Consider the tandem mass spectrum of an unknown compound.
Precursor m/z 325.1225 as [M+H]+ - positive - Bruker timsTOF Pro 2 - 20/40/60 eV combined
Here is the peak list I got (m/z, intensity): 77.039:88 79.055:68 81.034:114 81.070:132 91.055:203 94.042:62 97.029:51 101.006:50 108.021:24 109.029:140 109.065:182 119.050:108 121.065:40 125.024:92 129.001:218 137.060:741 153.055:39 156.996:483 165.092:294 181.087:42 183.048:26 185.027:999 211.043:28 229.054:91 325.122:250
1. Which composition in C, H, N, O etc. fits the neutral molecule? C15H20N2O4S
2. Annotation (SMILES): CCOc1ccc(OCC)c(S(=O)(=O)n2nc(C)cc2C)c1
